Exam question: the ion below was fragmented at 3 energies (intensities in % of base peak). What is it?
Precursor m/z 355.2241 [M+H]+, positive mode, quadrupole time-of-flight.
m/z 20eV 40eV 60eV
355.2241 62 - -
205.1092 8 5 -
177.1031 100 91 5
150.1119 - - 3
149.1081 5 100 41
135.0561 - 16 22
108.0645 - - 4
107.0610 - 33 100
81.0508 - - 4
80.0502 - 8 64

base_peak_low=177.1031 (C10H13N2O+); base_peak_high=107.0610 (C6H7N2+)
FRAGMENTS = 177.1031 C10H13N2O+, 149.1081 C9H13N2+, 135.0561 C7H7N2O+, 107.0610 C6H7N2+, 80.0502 C5H6N+
FORMULA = C19H26N6O
SMILES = CCCn1ncc(C(=O)N2CCCC(c3ccnc(N)n3)C2)c1C1CC1
NAME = 4-[1-(5-cyclopropyl-1-propyl-1H-pyrazole-4-carbonyl)piperidin-3-yl]pyrimidin-2-amine
